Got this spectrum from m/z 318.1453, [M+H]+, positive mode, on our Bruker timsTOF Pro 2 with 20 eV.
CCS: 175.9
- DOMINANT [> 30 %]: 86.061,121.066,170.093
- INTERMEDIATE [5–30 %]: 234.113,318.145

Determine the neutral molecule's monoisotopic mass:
317.1376
Ion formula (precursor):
C16H20N3O4+
For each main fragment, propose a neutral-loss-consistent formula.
234.113 C13H16NO3+; 170.093 C7H12N3O2+; 121.066 C8H9O+; 86.061 C4H8NO+
Assign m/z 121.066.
C8H9O+
Do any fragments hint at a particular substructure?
121.066 = methoxybenzyl
State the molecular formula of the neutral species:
C16H19N3O4
What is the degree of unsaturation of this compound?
9
Any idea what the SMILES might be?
COc1ccc(CC(=O)N2CCOCC2c2nc(C)no2)cc1
